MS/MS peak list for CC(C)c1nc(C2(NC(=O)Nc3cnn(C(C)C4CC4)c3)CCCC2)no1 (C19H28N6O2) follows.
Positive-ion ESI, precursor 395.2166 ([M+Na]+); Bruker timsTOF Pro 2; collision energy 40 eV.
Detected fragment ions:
strong (>30%): 84.081 [C5H10N+]
medium (5-30%): 67.054 [C5H7+] 283.153 [C14H20N4NaO+] 395.221
weak (<5%): 65.039 [C5H5+] 121.064 135.050
Ion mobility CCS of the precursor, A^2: 206.6
